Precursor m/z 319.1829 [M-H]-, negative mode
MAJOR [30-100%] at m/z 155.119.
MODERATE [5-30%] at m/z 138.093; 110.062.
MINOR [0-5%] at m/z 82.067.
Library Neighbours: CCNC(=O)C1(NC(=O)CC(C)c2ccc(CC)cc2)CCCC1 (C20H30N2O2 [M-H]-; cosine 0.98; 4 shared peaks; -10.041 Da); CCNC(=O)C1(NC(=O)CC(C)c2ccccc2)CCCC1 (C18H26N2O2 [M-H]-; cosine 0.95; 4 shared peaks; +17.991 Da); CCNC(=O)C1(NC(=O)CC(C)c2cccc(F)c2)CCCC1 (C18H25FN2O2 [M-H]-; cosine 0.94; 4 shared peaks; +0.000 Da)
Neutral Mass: 320.1900
Formula: C18H25FN2O2
Groups: amide; benzene ring; aryl fluoride
Name: N-ethyl-1-[3-(4-fluorophenyl)butanamido]cyclopentane-1-carboxamide
Smiles: C(C)(CC(=O)NC1(C(=O)NCC)CCCC1)c1ccc(F)cc1
Instrument: Bruker timsTOF Pro 2
Collision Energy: 40 eV
Ccs: 179.9
